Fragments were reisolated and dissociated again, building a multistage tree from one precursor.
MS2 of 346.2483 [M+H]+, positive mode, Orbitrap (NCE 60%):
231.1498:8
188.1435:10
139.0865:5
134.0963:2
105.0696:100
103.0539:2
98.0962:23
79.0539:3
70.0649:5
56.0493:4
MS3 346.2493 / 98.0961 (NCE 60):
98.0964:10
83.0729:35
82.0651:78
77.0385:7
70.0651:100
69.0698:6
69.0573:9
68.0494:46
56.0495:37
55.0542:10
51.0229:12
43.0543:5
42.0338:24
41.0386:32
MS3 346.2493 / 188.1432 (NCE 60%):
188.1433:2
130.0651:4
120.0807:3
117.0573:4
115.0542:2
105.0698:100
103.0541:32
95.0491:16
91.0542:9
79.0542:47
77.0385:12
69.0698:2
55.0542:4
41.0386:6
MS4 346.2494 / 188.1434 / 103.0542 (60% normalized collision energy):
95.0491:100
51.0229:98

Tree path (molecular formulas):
C20H32N3O2+, minus C14H20N2O2 gives C6H12N+
C20H32N3O2+, minus C7H14N2O2 gives C13H18N+, minus C5H11N gives C8H7+
Molecular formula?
C20H31N3O2
Canonical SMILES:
CC1(O)CCCN(C(=O)NC2CCN(CCc3ccccc3)CC2)C1
